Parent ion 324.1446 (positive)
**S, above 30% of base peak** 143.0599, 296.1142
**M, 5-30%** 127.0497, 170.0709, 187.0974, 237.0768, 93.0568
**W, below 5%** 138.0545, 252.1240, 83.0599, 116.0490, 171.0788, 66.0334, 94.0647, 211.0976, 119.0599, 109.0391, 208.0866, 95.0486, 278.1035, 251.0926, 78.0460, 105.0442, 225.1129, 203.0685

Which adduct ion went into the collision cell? [M+H]+. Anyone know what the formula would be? C17H17N5O2. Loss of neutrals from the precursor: C2H4 (ethylene) to 296.1142. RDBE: 12. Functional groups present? ester; aniline nitrogen; benzene ring; pyrazole; pyrimidine. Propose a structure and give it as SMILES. CCOC(=O)c1cnn(-c2cc(Nc3ccccc3)ncn2)c1C. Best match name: ethyl 1-(6-anilino-4-pyrimidinyl)-5-methyl-1H-pyrazole-4-carboxylate. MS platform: Orbitrap ID-X. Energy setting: NCE 60%.
